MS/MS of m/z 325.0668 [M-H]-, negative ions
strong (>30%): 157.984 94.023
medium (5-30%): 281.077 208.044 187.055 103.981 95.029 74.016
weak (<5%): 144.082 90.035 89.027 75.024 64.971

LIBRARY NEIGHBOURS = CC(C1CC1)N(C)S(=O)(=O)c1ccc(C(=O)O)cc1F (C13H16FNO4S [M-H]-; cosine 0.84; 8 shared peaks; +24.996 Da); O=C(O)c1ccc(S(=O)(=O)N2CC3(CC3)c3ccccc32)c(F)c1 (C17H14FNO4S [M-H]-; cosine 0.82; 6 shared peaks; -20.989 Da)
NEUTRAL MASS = 326.0737
FORMULA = C14H15FN2O4S
NAME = 4-[(2-cyanoethyl)(cyclopropylmethyl)sulfamoyl]-3-fluorobenzoic acid
SMILES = N#CCCN(CC1CC1)S(=O)(=O)c1ccc(C(=O)O)cc1F
INSTRUMENT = Bruker timsTOF Pro 2
COLLISION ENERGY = 40 eV
CCS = 176.4
